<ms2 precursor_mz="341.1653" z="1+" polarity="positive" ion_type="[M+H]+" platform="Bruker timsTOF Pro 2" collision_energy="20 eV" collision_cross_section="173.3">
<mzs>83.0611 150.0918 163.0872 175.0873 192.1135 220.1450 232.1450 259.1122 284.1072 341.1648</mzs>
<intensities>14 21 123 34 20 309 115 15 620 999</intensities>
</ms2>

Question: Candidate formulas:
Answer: C15H24N4O3S (+3.3 ppm), C12H22F2N4O5 (+6.5 ppm), C15H21FN4O4 (+9.8 ppm); 44 CHNOPSFCl formulas within 10 ppm
Question: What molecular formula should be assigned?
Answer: C15H24N4O3S
Question: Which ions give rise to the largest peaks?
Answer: 284.1072 C12H18N3O3S+, 232.1450 C13H18N3O+, 220.1450 C12H18N3O+, 175.0873 C10H11N2O+, 163.0872 C9H11N2O+
Question: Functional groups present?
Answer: lactam, sulfonamide, imidazole
Question: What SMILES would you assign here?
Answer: CCS(=O)(=O)NCC1CCC(=O)N(C2CC2)C1c1nccn1C
